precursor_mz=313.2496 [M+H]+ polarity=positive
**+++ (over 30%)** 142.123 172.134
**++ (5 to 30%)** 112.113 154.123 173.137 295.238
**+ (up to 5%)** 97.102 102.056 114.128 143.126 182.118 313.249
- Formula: C17H32N2O3
- Label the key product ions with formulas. 295.238 C17H31N2O2+, 172.134 C9H18NO2+, 154.123 C9H16NO+, 142.123 C8H16NO+, 112.113 C7H14N+
- Neutral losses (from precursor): H2O (water) to 295.238
- Structure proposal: CC(C)CC(CN)CC(=O)OCC(=O)N1C(C)CCCC1C
- Instrument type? Bruker timsTOF Pro 2
- Energy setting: stepped 20/40/60 eV
- CCS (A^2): 183.1
